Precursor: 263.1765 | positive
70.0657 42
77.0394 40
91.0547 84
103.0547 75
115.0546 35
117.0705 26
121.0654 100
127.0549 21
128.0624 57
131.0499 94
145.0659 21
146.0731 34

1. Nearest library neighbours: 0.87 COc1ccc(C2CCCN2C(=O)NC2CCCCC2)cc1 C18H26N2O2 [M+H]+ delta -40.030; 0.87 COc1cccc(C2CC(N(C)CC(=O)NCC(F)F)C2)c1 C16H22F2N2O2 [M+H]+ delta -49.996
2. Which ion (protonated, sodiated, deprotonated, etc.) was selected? [M+H]+
3. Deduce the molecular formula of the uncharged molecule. C15H22N2O2
4. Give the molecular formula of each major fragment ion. 131.0499 C9H7O+, 128.0624 C10H8+, 121.0654 C8H9O+, 103.0547 C8H7+, 91.0547 C7H7+
5. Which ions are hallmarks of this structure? 91.0547 = benzyl/tropylium; 77.0394 = phenyl; 70.0657 = pyrrolinium (proline/pyrrolidine immonium)
6. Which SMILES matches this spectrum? CCCNC(=O)N1CCCC1c1ccc(OC)cc1
7. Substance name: 2-(4-methoxyphenyl)-N-propylpyrrolidine-1-carboxamide
8. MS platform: Bruker timsTOF Pro 2
9. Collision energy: 60 eV
